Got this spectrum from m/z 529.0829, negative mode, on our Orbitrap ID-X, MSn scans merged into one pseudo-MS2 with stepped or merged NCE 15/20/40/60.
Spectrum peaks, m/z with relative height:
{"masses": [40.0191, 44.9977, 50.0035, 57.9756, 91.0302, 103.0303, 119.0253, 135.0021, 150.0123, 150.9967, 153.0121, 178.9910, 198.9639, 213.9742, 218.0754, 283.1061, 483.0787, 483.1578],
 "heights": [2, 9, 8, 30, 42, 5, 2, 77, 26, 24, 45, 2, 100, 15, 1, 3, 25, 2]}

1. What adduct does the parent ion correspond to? [M+HCOO]-
2. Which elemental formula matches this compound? C20H19F3N4O3S2
3. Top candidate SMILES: O=C(NCc1cccc(C(F)(F)F)c1)C1CCN(S(=O)(=O)c2cccc3nsnc23)CC1
